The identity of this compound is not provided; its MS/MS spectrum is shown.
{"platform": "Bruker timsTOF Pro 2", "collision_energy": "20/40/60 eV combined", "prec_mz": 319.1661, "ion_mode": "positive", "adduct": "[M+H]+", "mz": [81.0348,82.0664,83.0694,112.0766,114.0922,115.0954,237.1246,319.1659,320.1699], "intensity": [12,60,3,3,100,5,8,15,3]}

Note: [M+H]+ assumed; M = 319.1661 - 1.0073 = 318.1588 Da.
Only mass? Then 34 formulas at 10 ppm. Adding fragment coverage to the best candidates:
C10H22N8O2S +0.6 ppm, 94%
C17H22N2O4 +2.7 ppm, 94%
C12H23ClN6O2 +5.4 ppm, 94%
C11H23N6O3P +6.0 ppm, 94%
Tied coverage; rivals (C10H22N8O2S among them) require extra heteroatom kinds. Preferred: C17H22N2O4, +2.7 ppm, RDBE 8.
Identify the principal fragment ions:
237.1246 C12H17N2O3+, loss of C5H6O
114.0922 C6H12NO+, loss of C11H11NO3
82.0664 C5H8N+, loss of C12H15NO4
81.0348 C5H5O+, loss of C12H18N2O3
Matched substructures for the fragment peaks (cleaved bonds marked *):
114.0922 *C1CC(OC)CN1C
82.0664 *C1CC(*)N(C)C1
The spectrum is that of (2S,4S)-N,N-bis[(furan-2-yl)methyl]-4-methoxy-1-methylpyrrolidine-2-carboxamide, C17H22N2O4, SMILES COC1CC(C(=O)N(Cc2ccco2)Cc2ccco2)N(C)C1.
